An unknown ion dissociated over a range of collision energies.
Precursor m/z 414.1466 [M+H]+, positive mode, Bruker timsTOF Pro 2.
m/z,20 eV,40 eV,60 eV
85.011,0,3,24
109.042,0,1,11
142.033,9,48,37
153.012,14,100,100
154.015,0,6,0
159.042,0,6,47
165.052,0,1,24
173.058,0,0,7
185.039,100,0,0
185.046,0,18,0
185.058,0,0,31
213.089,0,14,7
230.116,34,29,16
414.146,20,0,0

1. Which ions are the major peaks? 230.116 C12H15F3N+, 213.089 C12H12F3+, 185.058 C10H8F3+, 159.042 C8H6F3+, 153.012 C6H5N2OS+, 142.033 C6H8NOS+
2. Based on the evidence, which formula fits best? C19H22F3N3O2S
3. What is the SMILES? COCc1nc(CNC(=O)N2CCC(c3ccc(C(F)(F)F)cc3)CC2)cs1
4. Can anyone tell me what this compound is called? N-{[2-(methoxymethyl)-1,3-thiazol-4-yl]methyl}-4-[4-(trifluoromethyl)phenyl]piperidine-1-carboxamide
